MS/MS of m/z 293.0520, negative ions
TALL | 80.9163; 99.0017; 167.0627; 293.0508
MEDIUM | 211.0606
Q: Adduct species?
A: [M-H]-
Q: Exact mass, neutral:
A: 294.0594
Q: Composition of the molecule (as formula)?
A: C14H15ClN2OS
Q: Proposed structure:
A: CC(C)C(C(=O)Nc1nccs1)c1ccc(Cl)cc1
Q: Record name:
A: 4-CMTB
Q: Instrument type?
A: Orbitrap ID-X
Q: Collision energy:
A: NCE 30
